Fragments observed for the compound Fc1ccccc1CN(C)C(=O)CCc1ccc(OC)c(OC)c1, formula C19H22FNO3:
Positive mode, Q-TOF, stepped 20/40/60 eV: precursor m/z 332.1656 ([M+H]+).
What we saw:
- MAJOR (over 30%): 151.0759 [C9H11O2+]	140.0876 [C8H11FN+]	109.0451 [C7H6F+]
- MODERATE (5 to 30%): 332.1660 [C19H23FNO3+]	107.0494 [C7H7O+]	83.0291
- MINOR (up to 5%): 259.1138	135.0446 [C8H7O2+]
CCS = 178.9
